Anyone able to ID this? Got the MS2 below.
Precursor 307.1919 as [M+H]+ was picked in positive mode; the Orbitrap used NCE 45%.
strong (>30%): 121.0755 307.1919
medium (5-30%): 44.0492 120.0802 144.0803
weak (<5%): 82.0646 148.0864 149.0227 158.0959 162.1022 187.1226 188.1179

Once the [M+H]+ adduct is accounted for, M = 307.1919 - 1.0073 = 306.1846 Da.
Exam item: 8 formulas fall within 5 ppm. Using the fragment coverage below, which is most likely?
C19H22N4 +0.6 ppm, 99%
C9H20F2N10 +1.9 ppm, 96%
C16H23FN4O -3.2 ppm, 99%
Equal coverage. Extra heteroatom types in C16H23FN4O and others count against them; C19H22N4 stands (+0.6 ppm, RDBE 11).
Consistent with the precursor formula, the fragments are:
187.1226 C12H15N2+, loss of C7H8N2
158.0959 C11H12N+, loss of C8H11N3
144.0803 C10H10N+, loss of C9H13N3
121.0755 C7H9N2+, loss of C12H14N2
120.0802 C8H10N+, loss of C11H13N3
44.0492 C2H6N+, loss of C17H17N3
Our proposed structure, c1ccc(N2CC3CN(c4cc(C5CC5)ncn4)CC3C2)cc1, matches the formula C19H22N4.
